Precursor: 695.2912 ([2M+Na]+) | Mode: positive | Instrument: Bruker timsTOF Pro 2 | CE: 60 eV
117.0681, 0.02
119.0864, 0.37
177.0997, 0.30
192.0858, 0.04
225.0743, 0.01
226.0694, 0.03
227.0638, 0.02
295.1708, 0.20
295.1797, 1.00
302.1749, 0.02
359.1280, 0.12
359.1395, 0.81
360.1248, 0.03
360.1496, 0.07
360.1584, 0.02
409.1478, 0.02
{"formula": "C17H24N2O3S", "fragments": "177.0997 C8H14N2NaO+; 119.0864 C9H11+", "smiles": "COCCn1c(S(=O)(=O)Cc2cc(C)cc(C)c2)nc(C)c1C"}
